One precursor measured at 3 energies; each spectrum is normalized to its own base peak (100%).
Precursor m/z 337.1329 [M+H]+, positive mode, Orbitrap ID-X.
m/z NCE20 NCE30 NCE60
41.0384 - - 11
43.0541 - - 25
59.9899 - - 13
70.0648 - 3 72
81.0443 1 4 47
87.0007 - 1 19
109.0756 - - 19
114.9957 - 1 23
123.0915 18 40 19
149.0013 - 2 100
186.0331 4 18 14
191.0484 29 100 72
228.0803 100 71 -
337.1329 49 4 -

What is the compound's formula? C15H20N4O3S. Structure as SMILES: Cc1cc(OC2CN(S(=O)(=O)c3cn(C(C)C)cn3)C2)ccn1.
